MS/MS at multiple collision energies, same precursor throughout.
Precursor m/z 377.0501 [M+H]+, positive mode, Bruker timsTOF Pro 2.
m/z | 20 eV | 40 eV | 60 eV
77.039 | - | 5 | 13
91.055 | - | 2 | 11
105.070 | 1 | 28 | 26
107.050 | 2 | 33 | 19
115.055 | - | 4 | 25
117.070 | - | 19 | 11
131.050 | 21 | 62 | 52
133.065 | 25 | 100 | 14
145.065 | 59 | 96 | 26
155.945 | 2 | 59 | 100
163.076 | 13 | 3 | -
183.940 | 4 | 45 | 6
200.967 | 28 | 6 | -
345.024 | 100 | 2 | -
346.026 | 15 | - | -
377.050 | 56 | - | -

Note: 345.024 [C16H14BrN2O2+] is the top peak at low CE, replaced by 155.945 [C5H3BrN+] once the energy is high.
- Which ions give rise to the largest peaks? 345.024 C16H14BrN2O2+, 200.967 C6H6BrN2O+, 183.940 C6H3BrNO+, 163.076 C10H11O2+, 155.945 C5H3BrN+, 145.065 C10H9O+, 133.065 C9H9O+, 131.050 C9H7O+
- Formula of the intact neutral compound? C17H17BrN2O3
- Give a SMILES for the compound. COCC1(NC(=O)c2ncccc2Br)COc2ccccc2C1
